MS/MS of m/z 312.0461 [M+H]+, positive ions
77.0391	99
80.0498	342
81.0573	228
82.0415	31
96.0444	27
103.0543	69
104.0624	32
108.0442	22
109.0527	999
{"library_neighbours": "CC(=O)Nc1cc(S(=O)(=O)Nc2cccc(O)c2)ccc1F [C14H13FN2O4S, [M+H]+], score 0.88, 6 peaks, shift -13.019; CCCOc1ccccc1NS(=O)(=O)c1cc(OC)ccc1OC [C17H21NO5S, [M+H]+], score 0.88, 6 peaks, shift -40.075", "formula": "C14H14ClNO3S", "smiles": "Cc1cc(S(=O)(=O)Nc2cccc(O)c2)c(C)cc1Cl", "instrument": "Bruker timsTOF Pro 2", "collision_energy": "60 eV", "ccs": "168.1"}
